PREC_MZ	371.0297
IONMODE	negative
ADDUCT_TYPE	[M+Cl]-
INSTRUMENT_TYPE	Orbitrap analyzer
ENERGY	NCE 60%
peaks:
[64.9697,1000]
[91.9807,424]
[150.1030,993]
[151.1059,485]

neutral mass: 336.0602
precursor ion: C15H16ClN2O3S2-
fragments: 91.9807 CH2NO2S-, 64.9697 HO2S-
formula: C15H16N2O3S2
rdbe: 9
groups: amide, sulfonamide, benzene ring, thiophene
smiles: CNS(=O)(=O)c1csc(C(=O)N2CCc3cccc(C)c32)c1
